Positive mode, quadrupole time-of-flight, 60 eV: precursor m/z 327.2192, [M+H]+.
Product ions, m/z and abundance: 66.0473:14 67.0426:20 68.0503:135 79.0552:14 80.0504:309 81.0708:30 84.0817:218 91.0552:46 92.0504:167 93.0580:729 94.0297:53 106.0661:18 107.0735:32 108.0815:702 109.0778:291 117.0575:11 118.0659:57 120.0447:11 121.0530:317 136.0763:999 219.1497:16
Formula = C19H26N4O
Name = 6-methyl-N-({1-[2-(propan-2-yl)-1H-pyrrole-3-carbonyl]pyrrolidin-2-yl}methyl)pyridin-2-amine
Smiles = Cc1cccc(NCC2CCCN2C(=O)c2cc[nH]c2C(C)C)n1
